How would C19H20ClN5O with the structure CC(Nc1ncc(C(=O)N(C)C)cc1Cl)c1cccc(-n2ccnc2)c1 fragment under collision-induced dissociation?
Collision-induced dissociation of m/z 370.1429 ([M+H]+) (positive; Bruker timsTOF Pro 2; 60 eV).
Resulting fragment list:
ABUNDANT: 99.9955 127.0063 [C5H4ClN2+] 155.0012 [C6H4ClN2O+] 171.0921 [C11H11N2+]
LESS ABUNDANT: 117.0679 143.0708 156.0686 [C10H8N2+] 169.0762 [C11H9N2+]
LOW ABUNDANCE: 72.9847 115.0554 130.0655
